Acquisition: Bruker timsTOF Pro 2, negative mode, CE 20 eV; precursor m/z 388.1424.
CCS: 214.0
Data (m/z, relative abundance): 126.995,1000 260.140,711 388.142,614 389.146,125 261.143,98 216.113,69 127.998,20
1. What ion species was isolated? [M-H]-
2. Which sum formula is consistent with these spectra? C20H24ClN3O3
3. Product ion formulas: 260.140 C14H18N3O2-; 216.113 C12H14N3O-; 126.995 C6H4ClO-
4. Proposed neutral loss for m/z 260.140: C6H5ClO
5. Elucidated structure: CC1Cc2c(C(=O)N3CCC(Oc4ccccc4Cl)CC3)n[nH]c2C(C)O1
